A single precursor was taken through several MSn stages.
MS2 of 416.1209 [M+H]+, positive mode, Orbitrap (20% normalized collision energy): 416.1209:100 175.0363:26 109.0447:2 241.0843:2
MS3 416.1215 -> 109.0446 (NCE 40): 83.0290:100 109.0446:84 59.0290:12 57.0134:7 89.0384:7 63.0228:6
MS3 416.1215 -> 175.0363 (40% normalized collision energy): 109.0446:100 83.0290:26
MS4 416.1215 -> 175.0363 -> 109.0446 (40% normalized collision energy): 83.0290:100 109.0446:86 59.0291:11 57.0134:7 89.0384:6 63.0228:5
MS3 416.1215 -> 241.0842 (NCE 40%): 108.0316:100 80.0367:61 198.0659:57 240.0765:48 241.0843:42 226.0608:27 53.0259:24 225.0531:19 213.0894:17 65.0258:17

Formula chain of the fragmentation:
C21H17F3N3O3+ -(C13H11N3O2)-> C8H6F3O+
formula	C21H16F3N3O3
name	2-(3-methoxyphenyl)-5-{[2-(trifluoromethoxy)phenyl]methyl}-4H,5H-pyrazolo[1,5-a]pyrazin-4-one
smiles	COc1cccc(-c2cc3c(=O)n(Cc4ccccc4OC(F)(F)F)ccn3n2)c1
